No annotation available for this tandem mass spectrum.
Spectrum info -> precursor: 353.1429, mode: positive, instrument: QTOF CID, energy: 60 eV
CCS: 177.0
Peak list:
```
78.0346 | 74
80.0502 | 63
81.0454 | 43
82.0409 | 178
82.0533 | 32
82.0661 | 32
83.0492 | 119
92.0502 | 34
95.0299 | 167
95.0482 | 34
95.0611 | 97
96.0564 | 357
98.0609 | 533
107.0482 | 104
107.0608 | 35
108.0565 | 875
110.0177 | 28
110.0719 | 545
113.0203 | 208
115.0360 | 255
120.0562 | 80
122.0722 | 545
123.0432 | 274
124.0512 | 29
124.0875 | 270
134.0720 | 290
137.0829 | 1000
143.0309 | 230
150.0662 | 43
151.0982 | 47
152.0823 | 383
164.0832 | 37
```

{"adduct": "[M+H]+", "neutral_mass": "352.1347", "precursor_ion": "C16H19F2N4O3+", "fragments": "152.0823 C7H10N3O+; 143.0309 C7H5F2O+; 124.0875 C6H10N3+; 123.0432 C7H7O2+; 115.0360 C6H5F2+; 113.0203 C6H3F2+; 98.0609 C5H8NO+; 83.0492 C5H7O+", "formula": "C16H18F2N4O3", "rdbe": "9", "groups": "amide, benzene ring, aryl fluoride", "smiles": "CN(CC1OCCC1c1ncn[nH]1)C(=O)COc1ccc(F)cc1F", "name": "2-(2,4-difluorophenoxy)-N-methyl-N-{[(2S,3S)-3-(1H-1,2,4-triazol-5-yl)oxolan-2-yl]methyl}acetamide"}
